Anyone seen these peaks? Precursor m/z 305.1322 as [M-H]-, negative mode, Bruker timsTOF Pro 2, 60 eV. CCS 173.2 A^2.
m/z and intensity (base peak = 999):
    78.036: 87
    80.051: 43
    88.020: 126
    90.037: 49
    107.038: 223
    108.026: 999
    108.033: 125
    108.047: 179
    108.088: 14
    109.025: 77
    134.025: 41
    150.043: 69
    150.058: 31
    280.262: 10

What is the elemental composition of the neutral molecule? C13H20F2N2O4. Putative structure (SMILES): CNC(=O)C(F)(F)C1(O)CCN(C(=O)OCC2CC2)CC1.
